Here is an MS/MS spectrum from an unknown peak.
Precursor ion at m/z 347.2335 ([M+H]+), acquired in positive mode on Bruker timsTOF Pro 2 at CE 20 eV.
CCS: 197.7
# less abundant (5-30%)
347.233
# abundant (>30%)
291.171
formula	C20H30N2O3
smiles	CCC(C)Oc1cc(C(=O)N2CCC(C3CCOCC3)CC2)ccn1
